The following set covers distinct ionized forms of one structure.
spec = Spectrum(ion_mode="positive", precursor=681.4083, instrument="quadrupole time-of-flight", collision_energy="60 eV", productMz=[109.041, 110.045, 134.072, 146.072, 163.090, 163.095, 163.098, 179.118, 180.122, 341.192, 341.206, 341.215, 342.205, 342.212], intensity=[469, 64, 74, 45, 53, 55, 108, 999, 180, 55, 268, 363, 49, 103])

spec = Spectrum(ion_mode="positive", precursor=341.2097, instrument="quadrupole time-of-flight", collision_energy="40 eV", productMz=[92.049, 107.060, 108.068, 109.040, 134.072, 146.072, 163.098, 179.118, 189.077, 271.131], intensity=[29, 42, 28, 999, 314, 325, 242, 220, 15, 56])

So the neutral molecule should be 340.2005 from 681.4083 as [2M+H]+; 340.2024 from 341.2097 as [M+H]+.
{"formula": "C18H24N6O", "fragments": "from the [M+H]+ precursor, 179.118 C10H15N2O+; 163.098 C8H11N4+; 146.072 C8H8N3+; 134.072 C7H8N3+; 109.040 C5H5N2O+", "smiles": "c1c(C)ccc2nnc(CNC(=O)c3cnn(C(CC)CC)c3C)n12"}
